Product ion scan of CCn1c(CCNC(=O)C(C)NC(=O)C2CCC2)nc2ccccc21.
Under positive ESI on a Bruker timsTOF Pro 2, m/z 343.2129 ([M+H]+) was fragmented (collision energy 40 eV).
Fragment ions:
HIGH: 173.108 [C11H13N2+]
MID: 145.077 [C9H9N2+], 161.108 [C10H13N2+], 190.134 [C11H16N3+], 200.119 [C12H14N3+], 261.171 [C14H21N4O+]
